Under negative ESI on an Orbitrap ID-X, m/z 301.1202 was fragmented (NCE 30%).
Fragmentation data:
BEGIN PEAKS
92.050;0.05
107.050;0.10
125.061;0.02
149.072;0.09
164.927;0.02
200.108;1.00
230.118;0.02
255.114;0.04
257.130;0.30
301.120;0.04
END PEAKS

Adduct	[M-H]-
Formula	C16H18N2O4
Smiles	O=C(O)CNC(=O)c1ccc(NC(=O)CC2C=CCC2)cc1
